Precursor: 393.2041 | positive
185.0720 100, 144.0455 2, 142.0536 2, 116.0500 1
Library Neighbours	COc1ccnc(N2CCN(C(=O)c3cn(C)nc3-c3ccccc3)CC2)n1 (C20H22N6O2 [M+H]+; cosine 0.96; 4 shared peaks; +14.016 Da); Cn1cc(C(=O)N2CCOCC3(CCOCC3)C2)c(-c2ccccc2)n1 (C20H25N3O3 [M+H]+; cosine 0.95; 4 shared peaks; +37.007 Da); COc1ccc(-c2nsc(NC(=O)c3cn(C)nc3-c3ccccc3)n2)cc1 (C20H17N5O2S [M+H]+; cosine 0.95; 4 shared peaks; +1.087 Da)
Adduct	[M+H]+
Candidate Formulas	C17H33Cl2F3N2 (-1.2 ppm), C21H24N6O2 (+1.9 ppm), C17H32ClF3O4 (+6.9 ppm); 85 CHNOPSFCl formulas within 10 ppm
Formula	C21H24N6O2
Fragments	185.0720 C11H9N2O+
Groups	amide, benzene ring, piperazine, pyrazole, pyrimidine
Smiles	CCOc1ccnc(N2CCN(C(=O)c3cn(C)nc3-c3ccccc3)CC2)n1
Instrument	Bruker timsTOF Pro 2
Collision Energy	40 eV
Ccs	192.2
